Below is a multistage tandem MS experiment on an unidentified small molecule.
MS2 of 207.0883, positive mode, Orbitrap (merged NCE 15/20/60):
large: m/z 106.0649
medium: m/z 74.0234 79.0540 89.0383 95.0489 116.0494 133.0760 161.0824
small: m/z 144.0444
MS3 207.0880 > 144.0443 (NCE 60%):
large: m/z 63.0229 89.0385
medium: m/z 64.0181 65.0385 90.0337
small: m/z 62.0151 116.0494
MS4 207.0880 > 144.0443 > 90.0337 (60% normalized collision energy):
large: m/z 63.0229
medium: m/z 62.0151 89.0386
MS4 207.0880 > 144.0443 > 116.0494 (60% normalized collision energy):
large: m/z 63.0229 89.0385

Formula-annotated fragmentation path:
C9H11N4O2+ -(H5N3O)-> C9H6NO+ -(C3H2O)-> C6H4N+
C9H11N4O2+ -(H5N3O)-> C9H6NO+ -(CO)-> C8H6N+
{"adduct": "[M+H]+", "formula": "C9H10N4O2", "smiles": "[N-]=[N+]=Nc1ccc(CC(N)C(=O)O)cc1", "name": "4-Azido-L-phenylalanine"}
